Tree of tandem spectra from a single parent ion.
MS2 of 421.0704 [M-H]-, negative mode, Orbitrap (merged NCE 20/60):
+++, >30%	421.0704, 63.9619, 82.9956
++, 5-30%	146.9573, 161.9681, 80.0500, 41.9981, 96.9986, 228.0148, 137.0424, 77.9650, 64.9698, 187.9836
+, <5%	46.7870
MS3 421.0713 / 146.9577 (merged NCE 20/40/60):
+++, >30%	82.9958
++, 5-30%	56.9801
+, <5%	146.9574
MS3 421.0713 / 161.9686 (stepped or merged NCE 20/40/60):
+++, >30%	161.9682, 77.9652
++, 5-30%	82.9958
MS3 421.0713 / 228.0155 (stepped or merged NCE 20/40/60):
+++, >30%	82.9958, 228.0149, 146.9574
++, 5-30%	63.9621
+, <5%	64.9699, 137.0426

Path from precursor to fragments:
C19H21N2O3S3-, minus C15H18N2OS gives C4H3O2S2-
C19H21N2O3S3-, minus C15H17NOS gives C4H4NO2S2-
C19H21N2O3S3-, minus C10H11NOS gives C9H10NO2S2-
- Which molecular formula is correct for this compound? C19H22N2O3S3
- Enter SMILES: O=C(c1cc2c(s1)CCCC2)N1CC2CC1CC2NS(=O)(=O)c1cccs1
- Compound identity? N-[2-(4,5,6,7-TETRAHYDRO-1-BENZOTHIOPHENE-2-CARBONYL)-2-AZABICYCLO[2.2.1]HEPTAN-5-YL]THIOPHENE-2-SULFONAMIDE
